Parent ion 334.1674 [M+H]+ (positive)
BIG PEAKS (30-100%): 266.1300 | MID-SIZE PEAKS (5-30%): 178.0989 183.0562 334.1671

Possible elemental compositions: C12H25F2NO7 (+0.6 ppm), C13H21F2N5O3 (-3.4 ppm), C19H19N5O (+3.5 ppm); 33 CHNOPSFCl formulas within 10 ppm. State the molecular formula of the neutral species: C19H19N5O. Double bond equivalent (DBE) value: 13. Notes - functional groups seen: amide; nitrile; benzene ring; indole; pyrrolidine; pyrazole. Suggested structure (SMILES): N#CCn1c(C(=O)N2CCCC2Cn2cccn2)cc2ccccc21. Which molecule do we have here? 2-(2-{2-[(1H-pyrazol-1-yl)methyl]pyrrolidine-1-carbonyl}-1H-indol-1-yl)acetonitrile. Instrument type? Bruker timsTOF Pro 2. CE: 20 eV. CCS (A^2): 176.4.
